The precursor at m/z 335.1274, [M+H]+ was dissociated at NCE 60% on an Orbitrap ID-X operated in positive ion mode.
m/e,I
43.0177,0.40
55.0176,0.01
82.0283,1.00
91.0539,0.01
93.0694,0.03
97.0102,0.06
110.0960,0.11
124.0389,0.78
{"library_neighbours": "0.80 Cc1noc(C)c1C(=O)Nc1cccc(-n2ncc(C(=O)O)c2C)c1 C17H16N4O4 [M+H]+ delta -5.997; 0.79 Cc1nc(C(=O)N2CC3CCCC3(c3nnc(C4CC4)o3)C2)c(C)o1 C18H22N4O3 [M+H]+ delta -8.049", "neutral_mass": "334.1197", "formula": "C16H19ClN4O2", "groups": "amide, piperidine, pyrrolidine, pyrazole, aryl chloride", "smiles": "Cc1noc(C)c1C(=O)N1C2CCC1CC(n1cc(Cl)cn1)C2"}
